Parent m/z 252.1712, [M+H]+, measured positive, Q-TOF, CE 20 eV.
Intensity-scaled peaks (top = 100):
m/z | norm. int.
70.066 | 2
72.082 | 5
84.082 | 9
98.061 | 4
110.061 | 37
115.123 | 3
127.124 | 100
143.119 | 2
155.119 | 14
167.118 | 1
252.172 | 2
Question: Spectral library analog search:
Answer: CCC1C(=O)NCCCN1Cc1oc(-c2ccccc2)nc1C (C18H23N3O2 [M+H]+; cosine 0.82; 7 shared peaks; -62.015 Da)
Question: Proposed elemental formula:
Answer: C13H21N3O2
Question: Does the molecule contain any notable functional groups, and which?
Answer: lactam; tertiary amine
Question: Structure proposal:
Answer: CCC1C(=O)NCCCN1Cc1oc(C)nc1C
